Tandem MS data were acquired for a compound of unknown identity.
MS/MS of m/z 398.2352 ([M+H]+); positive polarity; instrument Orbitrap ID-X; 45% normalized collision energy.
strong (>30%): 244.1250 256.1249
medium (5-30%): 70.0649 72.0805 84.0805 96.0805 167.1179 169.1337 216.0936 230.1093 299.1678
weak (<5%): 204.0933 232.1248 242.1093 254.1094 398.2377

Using [M+H]+, the arithmetic 398.2352 - 1.0073 gives 397.2279 Da for M.
Got 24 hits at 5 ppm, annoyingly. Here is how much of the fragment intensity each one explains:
C16H36ClN5O2S +0.3 ppm, 97%
C22H28FN5O +0.3 ppm, 100%
C13H31N7O7 -1.4 ppm, 96%
C14H35N7O2S2 -3.6 ppm, 98%
C22H28FN5O and C14H35N7O2S2 tie on the fragments. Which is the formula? C22H28FN5O (+0.3 ppm, RDBE 11).
The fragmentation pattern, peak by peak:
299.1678 C17H20FN4+, loss of C5H9NO
256.1249 C15H15FN3+, loss of C7H14N2O
244.1250 C14H15FN3+, loss of C8H14N2O
230.1093 C13H13FN3+, loss of C9H16N2O
216.0936 C12H11FN3+, loss of C10H18N2O
169.1337 C9H17N2O+, loss of C13H12FN3
84.0805 C5H10N+, loss of C17H19FN4O
72.0805 C4H10N+, loss of C18H19FN4O
70.0649 C4H8N+, loss of C18H21FN4O; pyrrolinium (proline/pyrrolidine immonium)
Pretty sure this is O=C(CN1CCCN(c2ccnc(Cc3ccc(F)cc3)n2)CC1)N1CCCC1 - formula checks out as C22H28FN5O.
